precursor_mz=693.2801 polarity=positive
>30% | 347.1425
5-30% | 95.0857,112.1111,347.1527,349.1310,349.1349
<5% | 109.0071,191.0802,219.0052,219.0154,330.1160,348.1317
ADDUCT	[2M+H]+
FORMULA	C15H23FN2O4S
SMILES	c1(F)cc(OC)c(OC)cc1S(=O)(=O)NC1CCCCC1CN
INSTRUMENT	Bruker timsTOF Pro 2
COLLISION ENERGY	20/40/60 eV combined
CCS	264.2
